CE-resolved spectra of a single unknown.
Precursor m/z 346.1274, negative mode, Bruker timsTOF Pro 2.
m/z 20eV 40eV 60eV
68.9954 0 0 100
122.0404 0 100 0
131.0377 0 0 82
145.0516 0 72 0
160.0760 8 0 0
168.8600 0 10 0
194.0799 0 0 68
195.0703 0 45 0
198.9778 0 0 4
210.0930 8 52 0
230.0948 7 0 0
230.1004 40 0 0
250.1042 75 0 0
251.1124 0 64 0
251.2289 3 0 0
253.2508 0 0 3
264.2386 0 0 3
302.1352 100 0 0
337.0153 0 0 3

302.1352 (C15H19F3NO2-) is most intense at low collision energy but is overtaken by 68.9954 (CF3-) at high collision energy.
1. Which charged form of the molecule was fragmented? [M-H]-
2. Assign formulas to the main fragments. 302.1352 C15H19F3NO2-, 250.1042 C14H14F2NO-, 210.0930 C14H12NO-, 194.0799 C8H11F3NO-, 131.0377 C8H5NO-, 68.9954 CF3-
3. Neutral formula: C16H20F3NO4
4. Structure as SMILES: COc1cccc(C(C(=O)O)N2CCC(OC)(C(F)(F)F)CC2)c1
5. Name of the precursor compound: 2-[4-methoxy-4-(trifluoromethyl)piperidin-1-yl]-2-(3-methoxyphenyl)acetic acid
